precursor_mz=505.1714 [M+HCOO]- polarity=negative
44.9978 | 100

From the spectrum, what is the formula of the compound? C24H28O9
Formula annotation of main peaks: 44.9978 CHO2-
Biosynthetic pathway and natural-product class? Terpenoids / Diterpenoids
What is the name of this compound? Teucryeminone
Compound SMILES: CC(=O)OCC12C(=O)CC(C)C3(CC(c4ccoc4)OC3=O)C1CCC(OC(C)=O)C21CO1
Known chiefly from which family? Lamiaceae
Instrument: Orbitrap ID-X
CE: NCE 60%
